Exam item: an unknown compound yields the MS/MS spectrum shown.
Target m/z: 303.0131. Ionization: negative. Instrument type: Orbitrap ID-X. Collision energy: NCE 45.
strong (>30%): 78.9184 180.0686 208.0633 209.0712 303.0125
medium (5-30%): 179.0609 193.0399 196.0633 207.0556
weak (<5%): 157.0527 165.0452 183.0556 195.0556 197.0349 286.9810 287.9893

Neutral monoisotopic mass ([M-H]-): 303.0131 + 1.0073 = 304.0204 Da
The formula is C14H13BrN2O (-2.5 ppm, RDBE 9).
The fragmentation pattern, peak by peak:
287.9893 C13H9BrN2O-, loss of a methyl radical (CH3)
209.0712 C13H9N2O-, loss of CH3Br
208.0633 C13H8N2O-, loss of CH4Br
207.0556 C13H7N2O-, loss of CH5Br
180.0686 C12H8N2-, loss of C2H4BrO
179.0609 C12H7N2-, loss of C2H5BrO
78.9184 Br-, loss of C14H12N2O; bromide
Correct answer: CC(C)(C)c1cc(C=C(C#N)C#N)cc(Br)c1O with formula C14H13BrN2O
